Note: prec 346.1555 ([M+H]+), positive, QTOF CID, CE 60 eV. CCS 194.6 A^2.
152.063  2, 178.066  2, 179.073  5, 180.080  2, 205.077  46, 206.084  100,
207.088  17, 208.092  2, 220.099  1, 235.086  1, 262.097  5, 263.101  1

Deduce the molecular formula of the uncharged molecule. C21H19N3O2
Which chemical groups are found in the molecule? amide; alcohol; benzene ring; pyridine
What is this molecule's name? 3-cyclopropyl-1-[2-(pyridin-4-yl)quinoline-4-carbonyl]azetidin-3-ol
Proposed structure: C1N(C(=O)c2cc(-c3ccncc3)nc3ccccc23)CC1(O)C1CC1
